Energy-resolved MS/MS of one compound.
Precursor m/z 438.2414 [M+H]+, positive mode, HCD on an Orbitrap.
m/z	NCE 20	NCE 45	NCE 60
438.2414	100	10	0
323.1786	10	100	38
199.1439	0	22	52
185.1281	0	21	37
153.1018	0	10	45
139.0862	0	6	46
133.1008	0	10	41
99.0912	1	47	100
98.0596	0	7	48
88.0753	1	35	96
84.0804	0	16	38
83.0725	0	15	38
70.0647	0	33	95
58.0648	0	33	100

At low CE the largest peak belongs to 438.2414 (C22H36N3O4S+); by high CE, 99.0912 (C5H11N2+) is largest.
FRAGMENTS: 323.1786 C17H27N2O2S+, 199.1439 C10H19N2O2+, 185.1281 C9H17N2O2+, 153.1018 C8H13N2O+, 139.0862 C7H11N2O+, 133.1008 C10H13+, 99.0912 C5H11N2+, 98.0596 C5H8NO+
FORMULA: C22H35N3O4S
SMILES: COCCN1CCC(N2CCCN(S(=O)(=O)c3c(C)c(C)cc(C)c3C)CC2)C1=O
NAME: 1-(2-METHOXYETHYL)-3-[4-(2,3,5,6-TETRAMETHYLBENZENESULFONYL)-1,4-DIAZEPAN-1-YL]PYRROLIDIN-2-ONE
